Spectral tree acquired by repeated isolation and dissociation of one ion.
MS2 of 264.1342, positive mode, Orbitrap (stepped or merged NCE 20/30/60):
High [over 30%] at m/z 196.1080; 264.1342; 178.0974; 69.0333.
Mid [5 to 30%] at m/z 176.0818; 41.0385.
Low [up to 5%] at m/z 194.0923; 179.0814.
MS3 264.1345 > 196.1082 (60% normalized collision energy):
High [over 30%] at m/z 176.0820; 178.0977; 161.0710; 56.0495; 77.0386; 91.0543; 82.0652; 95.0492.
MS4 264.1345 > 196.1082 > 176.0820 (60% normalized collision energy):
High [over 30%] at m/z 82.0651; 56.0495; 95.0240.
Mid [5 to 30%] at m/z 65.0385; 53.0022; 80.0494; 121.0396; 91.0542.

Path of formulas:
C13H18N3O3+ -(C4H4O)-> C9H14N3O2+ -(H4O)-> C9H10N3O+
Question: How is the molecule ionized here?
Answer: [M+H]+
Question: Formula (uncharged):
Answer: C13H17N3O3
Question: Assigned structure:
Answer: O=C(O)c1cc(C2CCN(C(=O)C3CC3)CC2)[nH]n1
